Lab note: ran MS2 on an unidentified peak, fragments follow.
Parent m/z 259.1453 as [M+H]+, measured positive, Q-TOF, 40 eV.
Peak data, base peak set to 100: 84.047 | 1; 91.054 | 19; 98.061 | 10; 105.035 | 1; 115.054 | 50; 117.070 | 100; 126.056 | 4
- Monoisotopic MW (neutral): 258.1368
- Assign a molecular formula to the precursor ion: C15H19N2O2+
- Peak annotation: 117.070 C9H9+; 115.054 C9H7+; 91.054 C7H7+
- Any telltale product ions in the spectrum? 91.054 = benzyl/tropylium
- Best-fit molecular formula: C15H18N2O2
- Best-matching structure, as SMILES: CN1CC(C(=O)NCC=Cc2ccccc2)CC1=O
